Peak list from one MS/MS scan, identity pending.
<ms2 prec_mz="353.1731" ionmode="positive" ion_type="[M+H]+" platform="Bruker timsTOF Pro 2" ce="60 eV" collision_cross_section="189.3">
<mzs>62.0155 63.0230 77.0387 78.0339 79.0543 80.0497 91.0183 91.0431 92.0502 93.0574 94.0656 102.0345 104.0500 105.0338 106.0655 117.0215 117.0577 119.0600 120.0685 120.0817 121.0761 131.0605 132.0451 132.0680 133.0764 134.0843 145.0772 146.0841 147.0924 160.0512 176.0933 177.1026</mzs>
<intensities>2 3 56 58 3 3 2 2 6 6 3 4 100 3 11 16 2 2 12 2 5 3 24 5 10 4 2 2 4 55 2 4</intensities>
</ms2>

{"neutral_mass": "352.1648", "precursor_ion": "C18H21N6O2+", "diagnostic_ions": "77.0387 = phenyl", "formula": "C18H20N6O2", "smiles": "c1(CNC(=O)c2ccc3nnn(C)c3c2)cccc(N2CCOCC2)n1"}
